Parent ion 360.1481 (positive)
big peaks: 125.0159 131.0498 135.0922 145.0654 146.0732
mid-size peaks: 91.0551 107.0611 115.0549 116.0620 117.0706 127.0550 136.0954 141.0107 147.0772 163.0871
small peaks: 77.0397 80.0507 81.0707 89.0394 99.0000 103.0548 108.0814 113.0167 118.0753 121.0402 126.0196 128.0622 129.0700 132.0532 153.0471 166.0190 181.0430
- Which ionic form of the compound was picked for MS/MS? [M+H]+
- Candidate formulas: C19H22ClN3O2 (+2.1 ppm), C12H16F3N9O (-6.0 ppm), C20H17N5O2 (+7.2 ppm), C12H27ClN3O5P (+8.7 ppm), C9H17F4N9O2 (-9.2 ppm); 69 CHNOPSFCl formulas within 10 ppm
- Empirical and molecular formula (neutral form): C19H22ClN3O2
- Determine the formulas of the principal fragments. 145.0654 C10H9O+; 135.0922 C8H11N2+; 131.0498 C9H7O+; 125.0159 C7H6Cl+; 117.0706 C9H9+
- functional_groups: amide; benzene ring; pyrazole; aryl chloride
- Putative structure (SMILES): c12c(CC(=O)NC3CCCOc4c(Cl)cccc43)n[nH]c1CCCC2
- Common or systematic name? N-(9-chloro-2,3,4,5-tetrahydro-1-benzoxepin-5-yl)-2-(4,5,6,7-tetrahydro-1H-indazol-3-yl)acetamide
- Instrument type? Bruker timsTOF Pro 2
- Collision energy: 60 eV
- Collision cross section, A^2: 193.1
